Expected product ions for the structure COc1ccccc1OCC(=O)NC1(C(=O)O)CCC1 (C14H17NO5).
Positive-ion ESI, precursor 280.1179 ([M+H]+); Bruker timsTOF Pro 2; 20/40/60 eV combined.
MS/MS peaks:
peak_mz	70.067	77.039	82.066	92.026	107.050	109.065	121.029	122.037	137.061	206.118	234.113
INTENSITY	23	123	158	22	27	49	458	999	504	104	750
ion	C4H8N+	C6H5+	C5H8N+	C6H4O+	C7H7O+	C7H9O+	C7H5O2+	C7H6O2+	C8H9O2+	C12H16NO2+	C13H16NO3+
CCS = 161.3
